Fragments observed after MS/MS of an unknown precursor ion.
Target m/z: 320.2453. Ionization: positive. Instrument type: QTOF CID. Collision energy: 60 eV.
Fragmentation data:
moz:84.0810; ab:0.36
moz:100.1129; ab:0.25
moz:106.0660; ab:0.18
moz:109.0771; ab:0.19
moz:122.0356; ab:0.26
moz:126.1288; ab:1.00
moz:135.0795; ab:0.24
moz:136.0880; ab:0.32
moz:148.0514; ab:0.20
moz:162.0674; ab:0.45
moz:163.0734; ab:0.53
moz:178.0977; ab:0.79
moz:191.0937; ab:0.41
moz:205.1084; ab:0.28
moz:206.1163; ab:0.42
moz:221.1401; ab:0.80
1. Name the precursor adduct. [M+H]+
2. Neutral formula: C17H29N5O
3. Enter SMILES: CC1CCN(CCNC(=O)Nc2cnc(C(C)(C)C)nc2)CC1
